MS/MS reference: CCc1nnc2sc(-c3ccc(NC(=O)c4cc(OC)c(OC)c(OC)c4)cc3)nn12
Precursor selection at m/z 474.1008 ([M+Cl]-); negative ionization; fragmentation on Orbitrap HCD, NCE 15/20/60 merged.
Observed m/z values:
81.034 ... 31; 109.029 ... 25; 127.020 ... 205; 135.032 ... 49; 137.024 ... 120; 267.077 ... 36; 281.056 ... 400; 295.071 ... 72; 296.079 ... 131; 311.103 ... 71;
393.054 ... 20 = C18H11N5O4S-; 408.076 ... 208; 438.124 ... 999 = C21H20N5O4S-
